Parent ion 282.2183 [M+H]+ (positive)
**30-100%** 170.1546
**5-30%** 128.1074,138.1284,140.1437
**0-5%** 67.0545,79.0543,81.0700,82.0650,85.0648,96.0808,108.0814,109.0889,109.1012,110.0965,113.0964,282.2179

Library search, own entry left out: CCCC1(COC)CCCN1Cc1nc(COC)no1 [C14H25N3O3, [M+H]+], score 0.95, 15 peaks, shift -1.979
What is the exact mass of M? 281.2103
Possible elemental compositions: C8H27N9S (0.0 ppm), C12H28FN3O3 (-1.6 ppm), C15H27N3O2 (+2.5 ppm), C8H24FN9O (+8.0 ppm); 5 CHNOPSFCl formulas within 10 ppm
MolecularFormula: C15H27N3O2
What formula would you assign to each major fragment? 170.1546 C10H20NO+; 138.1284 C9H16N+; 128.1074 C7H14NO+
Double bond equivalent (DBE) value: 4
Structure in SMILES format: CCCc1noc(CN2CCCC2(CCC)COC)n1
Instrument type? Bruker timsTOF Pro 2
Which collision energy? 20/40/60 eV combined
Collision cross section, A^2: 170.0
